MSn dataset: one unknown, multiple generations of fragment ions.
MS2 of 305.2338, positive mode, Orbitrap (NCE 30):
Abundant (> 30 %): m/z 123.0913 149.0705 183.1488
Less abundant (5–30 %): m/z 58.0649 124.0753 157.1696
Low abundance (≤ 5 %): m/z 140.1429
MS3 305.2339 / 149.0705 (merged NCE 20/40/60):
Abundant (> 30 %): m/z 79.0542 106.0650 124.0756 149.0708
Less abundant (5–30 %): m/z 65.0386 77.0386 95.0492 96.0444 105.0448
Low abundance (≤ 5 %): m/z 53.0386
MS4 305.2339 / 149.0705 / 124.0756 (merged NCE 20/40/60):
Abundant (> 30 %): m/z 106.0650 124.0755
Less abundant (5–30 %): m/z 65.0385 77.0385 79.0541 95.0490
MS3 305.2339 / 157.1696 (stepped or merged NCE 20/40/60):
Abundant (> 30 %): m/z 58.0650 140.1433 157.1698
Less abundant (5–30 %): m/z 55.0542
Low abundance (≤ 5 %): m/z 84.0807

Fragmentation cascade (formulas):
C17H29N4O+, minus C9H20N2 gives C8H9N2O+
C17H29N4O+, minus C8H8N2O gives C9H21N2+
adduct	[M+H]+
formula	C17H28N4O
smiles	Cc1cccnc1CNC(=O)NC1CC(C)(C)NC(C)(C)C1
